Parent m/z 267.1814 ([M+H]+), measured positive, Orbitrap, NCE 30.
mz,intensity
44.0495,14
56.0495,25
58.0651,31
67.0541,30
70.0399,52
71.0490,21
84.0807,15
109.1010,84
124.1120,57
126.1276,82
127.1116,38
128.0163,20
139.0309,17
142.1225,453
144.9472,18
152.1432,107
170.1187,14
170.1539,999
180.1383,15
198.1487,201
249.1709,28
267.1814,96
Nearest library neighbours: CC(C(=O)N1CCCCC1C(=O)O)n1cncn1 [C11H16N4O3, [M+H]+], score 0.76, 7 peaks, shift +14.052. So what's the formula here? C13H22N4O2. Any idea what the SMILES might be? CCCC1(CO)CCCN1C(=O)C(C)n1cncn1.
